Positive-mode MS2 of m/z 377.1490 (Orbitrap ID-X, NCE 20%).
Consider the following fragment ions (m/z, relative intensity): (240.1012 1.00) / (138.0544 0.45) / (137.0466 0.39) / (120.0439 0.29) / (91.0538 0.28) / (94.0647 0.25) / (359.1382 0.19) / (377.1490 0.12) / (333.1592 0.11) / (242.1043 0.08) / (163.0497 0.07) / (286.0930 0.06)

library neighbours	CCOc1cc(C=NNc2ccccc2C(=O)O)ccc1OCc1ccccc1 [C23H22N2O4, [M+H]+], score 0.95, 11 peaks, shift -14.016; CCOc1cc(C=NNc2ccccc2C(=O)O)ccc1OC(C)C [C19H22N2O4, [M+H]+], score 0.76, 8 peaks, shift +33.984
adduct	[M+H]+
formula	C22H20N2O4
fragments	359.1382 C22H19N2O3+, 333.1592 C21H21N2O2+, 240.1012 C15H14NO2+, 138.0544 C7H8NO2+, 137.0466 C7H7NO2+, 120.0439 C7H6NO+, 94.0647 C6H8N+, 91.0538 C7H7+
smiles	COc1cc(C=NNc2ccccc2C(=O)O)ccc1OCc1ccccc1
